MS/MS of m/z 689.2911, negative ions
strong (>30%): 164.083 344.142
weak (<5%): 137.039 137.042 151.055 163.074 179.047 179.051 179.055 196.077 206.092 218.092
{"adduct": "[2M-H]-", "formula": "C18H20FN3O3", "fragments": "344.142 C18H19FN3O3-; 206.092 C10H12N3O2-; 164.083 C8H10N3O-", "name": "6-[4-(3-fluoro-4-hydroxyphenyl)butanoyl]-2-methyl-2H,3H,5H,6H,7H,8H-pyrido[4,3-c]pyridazin-3-one", "smiles": "Cn1nc2c(cc1=O)CN(C(=O)CCCc1ccc(O)c(F)c1)CC2", "instrument": "Bruker timsTOF Pro 2", "collision_energy": "60 eV", "ccs": "250.1"}
